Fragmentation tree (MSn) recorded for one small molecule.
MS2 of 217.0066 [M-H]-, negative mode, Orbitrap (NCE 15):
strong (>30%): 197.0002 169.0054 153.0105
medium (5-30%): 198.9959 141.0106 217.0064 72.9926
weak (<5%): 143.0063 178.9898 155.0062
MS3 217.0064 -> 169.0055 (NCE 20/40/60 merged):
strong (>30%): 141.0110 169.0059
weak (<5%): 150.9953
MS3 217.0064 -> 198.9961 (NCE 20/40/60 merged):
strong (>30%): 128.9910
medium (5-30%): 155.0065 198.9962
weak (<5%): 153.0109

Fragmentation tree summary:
C9H7ClFO3- -(CHFO)-> C8H6ClO2-
C9H7ClFO3- -(H2O)-> C9H5ClFO2-
Best-fit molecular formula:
C9H8ClFO3
Best-matching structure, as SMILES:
C(O)(Cc1c(F)cccc1Cl)C(=O)O
